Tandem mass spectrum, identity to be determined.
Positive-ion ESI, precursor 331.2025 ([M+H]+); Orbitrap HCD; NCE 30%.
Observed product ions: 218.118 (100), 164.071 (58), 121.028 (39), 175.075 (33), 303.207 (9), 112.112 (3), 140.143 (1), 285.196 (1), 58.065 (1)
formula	C19H26N2O3
smiles	CC(C)CC1C(=O)NCCN1C(=O)c1ccc(OCC2CC2)cc1
